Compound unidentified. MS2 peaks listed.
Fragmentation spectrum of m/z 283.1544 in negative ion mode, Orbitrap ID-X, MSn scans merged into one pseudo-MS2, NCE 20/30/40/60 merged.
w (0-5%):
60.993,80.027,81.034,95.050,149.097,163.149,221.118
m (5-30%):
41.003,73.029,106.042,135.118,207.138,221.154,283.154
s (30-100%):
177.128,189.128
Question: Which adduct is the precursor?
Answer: [M-H]-
Question: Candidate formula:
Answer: C15H24O5
Question: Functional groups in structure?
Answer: carboxylic acid; ester; alcohol; methoxy
Question: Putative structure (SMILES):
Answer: CCCC=CC=CC(CCC(=O)OC)C(CO)C(=O)O
Question: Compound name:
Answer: (4E,6E)-2-(hydroxymethyl)-3-(3-methoxy-3-oxopropyl)deca-4,6-dienoic acid
